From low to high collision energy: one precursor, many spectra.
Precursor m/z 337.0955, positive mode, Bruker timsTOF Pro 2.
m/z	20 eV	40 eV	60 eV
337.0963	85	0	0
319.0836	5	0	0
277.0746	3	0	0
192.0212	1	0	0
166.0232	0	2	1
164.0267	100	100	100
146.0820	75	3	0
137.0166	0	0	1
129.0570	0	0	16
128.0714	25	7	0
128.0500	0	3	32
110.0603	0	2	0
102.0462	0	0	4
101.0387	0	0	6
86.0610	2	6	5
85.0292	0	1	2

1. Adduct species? [M+H]+
2. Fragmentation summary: 164.0267 C9H7ClN+; 146.0820 C6H12NO3+; 129.0570 C9H7N+; 128.0714 C6H10NO2+; 128.0500 C9H6N+
3. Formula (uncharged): C16H17ClN2O4
4. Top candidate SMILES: O=C(O)CC1CN(C(=O)Cc2c[nH]c3cc(Cl)ccc23)CCO1
5. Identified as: 2-{4-[2-(6-chloro-1H-indol-3-yl)acetyl]morpholin-2-yl}acetic acid
